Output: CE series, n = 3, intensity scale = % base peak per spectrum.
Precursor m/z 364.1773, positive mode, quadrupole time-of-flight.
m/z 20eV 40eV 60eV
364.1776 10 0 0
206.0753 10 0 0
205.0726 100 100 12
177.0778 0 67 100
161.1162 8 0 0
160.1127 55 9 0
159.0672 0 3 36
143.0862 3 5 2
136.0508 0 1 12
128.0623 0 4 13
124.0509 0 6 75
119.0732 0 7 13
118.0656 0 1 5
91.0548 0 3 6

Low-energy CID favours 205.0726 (C9H9N4O2+), whereas high-energy CID favours 177.0778 (C8H9N4O+).
Precursor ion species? [M+H]+. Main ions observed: 205.0726 C9H9N4O2+; 177.0778 C8H9N4O+; 160.1127 C11H14N+; 159.0672 C8H7N4+; 128.0623 C10H8+; 119.0732 C8H9N+. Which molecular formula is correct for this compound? C20H21N5O2. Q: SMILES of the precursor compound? Cn1ncc2c(=O)[nH]c(CCC(=O)N3CC4CC4(c4ccccc4)C3)nc21.
